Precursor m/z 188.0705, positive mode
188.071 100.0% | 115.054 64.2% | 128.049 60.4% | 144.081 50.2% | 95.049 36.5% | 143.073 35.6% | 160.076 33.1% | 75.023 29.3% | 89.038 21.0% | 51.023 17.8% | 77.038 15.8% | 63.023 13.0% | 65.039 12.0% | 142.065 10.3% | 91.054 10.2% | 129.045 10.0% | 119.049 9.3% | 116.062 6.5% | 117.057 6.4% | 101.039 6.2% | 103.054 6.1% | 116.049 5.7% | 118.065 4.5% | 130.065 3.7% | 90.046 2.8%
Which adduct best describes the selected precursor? [M+H]+. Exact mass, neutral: 187.0633. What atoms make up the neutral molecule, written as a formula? C11H9NO2. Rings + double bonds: 8. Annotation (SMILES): Cc1cc(C(=O)O)c2ccccc2n1. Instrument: Orbitrap ID-X, MSn scans merged into one pseudo-MS2. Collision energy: stepped or merged NCE 20/40/60.
